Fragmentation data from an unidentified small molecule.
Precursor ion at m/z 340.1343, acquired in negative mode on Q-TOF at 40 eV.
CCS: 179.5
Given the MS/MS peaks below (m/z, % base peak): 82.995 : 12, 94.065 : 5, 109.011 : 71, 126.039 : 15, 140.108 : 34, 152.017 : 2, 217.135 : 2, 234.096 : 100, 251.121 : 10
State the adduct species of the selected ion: [M+HCOO]-. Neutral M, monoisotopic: 295.1354. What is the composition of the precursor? C15H22N3O4S-. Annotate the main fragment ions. 234.096 C13H16NOS-; 140.108 C8H14NO-; 126.039 C6H8NS-; 109.011 C6H5S-; 82.995 C4H3S-. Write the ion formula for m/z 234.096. C13H16NOS-. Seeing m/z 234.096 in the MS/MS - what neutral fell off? C2H6N2O3. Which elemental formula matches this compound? C14H21N3O2S. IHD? 6. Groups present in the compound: amide, urea, thiophene. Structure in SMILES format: C(NC(=O)CC(NC(N)=O)c1cccs1)C1CCCC1. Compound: 3-(carbamoylamino)-N-(cyclopentylmethyl)-3-(thiophen-2-yl)propanamide.
